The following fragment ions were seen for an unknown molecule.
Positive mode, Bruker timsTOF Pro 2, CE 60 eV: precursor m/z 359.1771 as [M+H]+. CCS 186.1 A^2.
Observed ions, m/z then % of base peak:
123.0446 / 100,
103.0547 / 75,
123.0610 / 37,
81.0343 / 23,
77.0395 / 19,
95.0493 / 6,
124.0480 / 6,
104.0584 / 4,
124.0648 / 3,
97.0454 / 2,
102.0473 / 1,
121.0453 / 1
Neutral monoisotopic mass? 358.1693. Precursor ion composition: C20H24FN2O3+. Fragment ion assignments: 123.0610 C8H8F+; 123.0446 C7H7O2+; 103.0547 C8H7+. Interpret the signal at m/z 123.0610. C8H8F+. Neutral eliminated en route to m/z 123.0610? C12H16N2O3. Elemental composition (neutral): C20H23FN2O3. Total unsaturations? 10. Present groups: amide, benzene ring, piperazine, furan, aryl fluoride. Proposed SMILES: Cc1cc(C(=O)N2CCN(C(=O)C(C)c3ccccc3F)CC2)c(C)o1. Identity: 1-[4-(2,5-dimethylfuran-3-carbonyl)piperazin-1-yl]-2-(2-fluorophenyl)propan-1-one.
